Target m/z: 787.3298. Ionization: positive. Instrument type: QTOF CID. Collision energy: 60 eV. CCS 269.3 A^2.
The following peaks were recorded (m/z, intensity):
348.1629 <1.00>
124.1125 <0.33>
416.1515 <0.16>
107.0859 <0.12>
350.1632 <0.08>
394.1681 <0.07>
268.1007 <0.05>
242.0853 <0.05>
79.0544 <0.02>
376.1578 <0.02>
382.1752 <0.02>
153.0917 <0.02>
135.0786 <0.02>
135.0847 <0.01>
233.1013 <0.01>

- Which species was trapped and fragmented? [2M+H]+
- what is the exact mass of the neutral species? 393.1610
- Assigned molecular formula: C20H27NO5S
- Precursor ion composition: C40H55N2O10S2+
- Key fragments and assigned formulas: 394.1681 C20H28NO5S+; 348.1629 C19H26NO3S+; 268.1007 C13H18NO3S+; 242.0853 C11H16NO3S+; 124.1125 C8H14N+; 107.0859 C8H11+
- Which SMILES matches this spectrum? O=C(O)C1CC2CCCCC2N1C(=O)CS(=O)(=O)CCCc1ccccc1
